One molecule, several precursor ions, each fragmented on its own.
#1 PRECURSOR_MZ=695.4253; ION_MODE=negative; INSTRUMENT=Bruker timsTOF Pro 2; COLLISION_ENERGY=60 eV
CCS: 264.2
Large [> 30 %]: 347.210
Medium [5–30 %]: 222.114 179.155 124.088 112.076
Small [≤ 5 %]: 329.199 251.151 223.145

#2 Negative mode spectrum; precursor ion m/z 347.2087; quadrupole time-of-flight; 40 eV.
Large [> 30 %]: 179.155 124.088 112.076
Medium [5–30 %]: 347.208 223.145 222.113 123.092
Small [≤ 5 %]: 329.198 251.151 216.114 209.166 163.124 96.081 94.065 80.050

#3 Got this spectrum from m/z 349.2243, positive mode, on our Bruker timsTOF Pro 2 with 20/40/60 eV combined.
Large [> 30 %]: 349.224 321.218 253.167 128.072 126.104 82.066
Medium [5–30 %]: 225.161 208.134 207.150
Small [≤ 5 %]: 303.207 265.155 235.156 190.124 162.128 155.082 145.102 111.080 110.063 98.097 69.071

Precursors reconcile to 348.2163 from 695.4253 as [2M-H]-; 348.2160 from 347.2087 as [M-H]-; 348.2170 from 349.2243 as [M+H]+.
Q: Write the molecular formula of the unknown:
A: C18H28N4O3
Q: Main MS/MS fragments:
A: from the [M+H]+ precursor, 253.167 C12H21N4O2+; 208.134 C12H18NO2+; 128.072 C6H10NO2+; 126.104 C6H12N3+; 82.066 C5H8N+
Q: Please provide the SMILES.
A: CC(C)(C)c1cn(C2CC(C(=O)O)CC2NC(=O)C2CCCC2)nn1
